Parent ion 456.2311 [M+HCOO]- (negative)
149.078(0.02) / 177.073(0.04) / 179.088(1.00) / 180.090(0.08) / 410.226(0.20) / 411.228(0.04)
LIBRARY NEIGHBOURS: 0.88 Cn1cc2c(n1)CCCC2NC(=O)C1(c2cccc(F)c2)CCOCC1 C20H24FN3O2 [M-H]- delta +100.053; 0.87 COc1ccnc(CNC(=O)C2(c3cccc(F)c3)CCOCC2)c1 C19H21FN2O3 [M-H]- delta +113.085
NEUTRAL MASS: 411.2322
FORMULA: C24H30FN3O2
PRECURSOR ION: C25H31FN3O4-
FRAGMENTS: 410.226 C24H29FN3O2-, 179.088 C11H12FO-, 177.073 C11H10FO-
GROUPS: amide; tertiary amine; benzene ring; pyridine; piperidine; aryl fluoride
SMILES: c1cc(C(C)N2CCC(NC(=O)C3(c4ccc(F)cc4)CCOCC3)CC2)ccn1
INSTRUMENT: Bruker timsTOF Pro 2
COLLISION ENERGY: 40 eV
CCS: 210.3
